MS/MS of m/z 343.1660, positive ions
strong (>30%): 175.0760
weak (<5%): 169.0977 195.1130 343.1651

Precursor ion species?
[M+H]+
Calculate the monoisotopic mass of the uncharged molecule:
342.1580
Which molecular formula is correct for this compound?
C19H22N2O4
Fragment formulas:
195.1130 C10H15N2O2+; 175.0760 C11H11O2+; 169.0977 C8H13N2O2+
Notes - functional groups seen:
amide, lactam, methoxy, benzene ring, furan
Structure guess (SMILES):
COc1cccc2cc(C(C)NC(=O)C3CC(=O)N(C4CC4)C3)oc12
Instrument:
Bruker timsTOF Pro 2
Which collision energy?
20 eV
CCS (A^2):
174.0
